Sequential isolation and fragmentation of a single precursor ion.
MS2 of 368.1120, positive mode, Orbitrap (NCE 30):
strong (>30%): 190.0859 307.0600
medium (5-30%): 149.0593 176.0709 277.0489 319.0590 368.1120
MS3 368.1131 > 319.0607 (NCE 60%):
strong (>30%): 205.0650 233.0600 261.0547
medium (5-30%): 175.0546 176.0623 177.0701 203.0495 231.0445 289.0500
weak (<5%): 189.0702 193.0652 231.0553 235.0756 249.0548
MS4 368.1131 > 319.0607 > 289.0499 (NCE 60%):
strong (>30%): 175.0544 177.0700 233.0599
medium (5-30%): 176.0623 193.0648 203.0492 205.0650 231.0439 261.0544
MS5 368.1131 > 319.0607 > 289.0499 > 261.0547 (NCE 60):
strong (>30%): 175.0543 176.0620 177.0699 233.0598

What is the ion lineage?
C20H18NO6+ -(CH7NO)-> C19H11O5+ -(CH2O)-> C18H9O4+ -(CO)-> C17H9O3+
Determine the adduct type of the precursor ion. [M+H]+. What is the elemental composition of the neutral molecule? C20H17NO6. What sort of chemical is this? Alkaloids and derivatives > Phthalide isoquinolines. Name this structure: bicuculline. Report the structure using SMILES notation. CN1CCc2cc3c(cc2C1C1OC(=O)c2c1ccc1c2OCO1)OCO3.
